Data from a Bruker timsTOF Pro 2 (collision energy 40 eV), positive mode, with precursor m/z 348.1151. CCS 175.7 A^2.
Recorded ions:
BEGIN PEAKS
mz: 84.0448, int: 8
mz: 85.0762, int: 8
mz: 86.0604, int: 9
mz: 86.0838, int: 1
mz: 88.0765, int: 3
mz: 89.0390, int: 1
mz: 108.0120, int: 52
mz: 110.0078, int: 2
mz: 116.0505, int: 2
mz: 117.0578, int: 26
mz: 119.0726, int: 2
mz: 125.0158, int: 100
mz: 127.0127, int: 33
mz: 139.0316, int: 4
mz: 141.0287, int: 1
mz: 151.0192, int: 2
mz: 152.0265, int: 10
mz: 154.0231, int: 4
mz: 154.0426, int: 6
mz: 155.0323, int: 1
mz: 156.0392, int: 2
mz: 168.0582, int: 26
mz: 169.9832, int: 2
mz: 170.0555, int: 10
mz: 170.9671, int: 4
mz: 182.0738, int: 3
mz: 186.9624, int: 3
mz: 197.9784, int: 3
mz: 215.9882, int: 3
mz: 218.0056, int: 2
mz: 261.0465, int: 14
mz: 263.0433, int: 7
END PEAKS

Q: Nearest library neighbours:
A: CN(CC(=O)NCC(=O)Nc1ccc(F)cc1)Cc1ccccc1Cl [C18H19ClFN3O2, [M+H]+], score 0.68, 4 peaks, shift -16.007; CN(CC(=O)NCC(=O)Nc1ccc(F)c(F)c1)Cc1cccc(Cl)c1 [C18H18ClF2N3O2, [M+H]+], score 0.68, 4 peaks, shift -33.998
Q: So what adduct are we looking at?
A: [M+H]+
Q: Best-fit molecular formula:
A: C14H22ClN3O3S
Q: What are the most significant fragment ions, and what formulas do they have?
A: 261.0465 C10H14ClN2O2S+, 168.0582 C9H11ClN+, 125.0158 C7H6Cl+, 117.0578 C8H7N+, 108.0120 C2H6NO2S+
Q: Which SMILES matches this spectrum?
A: C1CN(S(=O)(=O)NCC(c2ccccc2Cl)N(C)C)CCO1
Q: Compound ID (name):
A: N-[2-(2-chlorophenyl)-2-(dimethylamino)ethyl]morpholine-4-sulfonamide
